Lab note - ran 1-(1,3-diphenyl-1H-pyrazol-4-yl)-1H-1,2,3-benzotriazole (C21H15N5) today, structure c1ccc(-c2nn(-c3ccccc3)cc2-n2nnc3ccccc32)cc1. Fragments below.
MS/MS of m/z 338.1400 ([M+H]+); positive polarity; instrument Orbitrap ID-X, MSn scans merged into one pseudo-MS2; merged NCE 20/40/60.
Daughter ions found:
Large [>30%]: m/z 180.0807, 338.1397
Medium [5-30%]: m/z 77.0384, 95.0489, 190.0651, 204.0808, 205.0761, 206.0839, 218.0840, 219.0918
Small [<5%]: m/z 51.0229, 193.0887
